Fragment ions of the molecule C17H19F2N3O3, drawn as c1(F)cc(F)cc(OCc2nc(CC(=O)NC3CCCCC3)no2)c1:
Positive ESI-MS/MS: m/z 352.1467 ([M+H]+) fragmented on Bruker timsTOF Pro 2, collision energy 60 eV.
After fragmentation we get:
DOMINANT (30-100%): [113.0202 115.0359 124.0274 143.0311]
INTERMEDIATE (5-30%): [68.0132 83.0854 95.0293 122.0406 127.0360 128.0331 129.0408 141.0264 147.0478 149.0509 154.0231 166.0472 167.0317 168.0388 195.0496]
CCS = 186.4
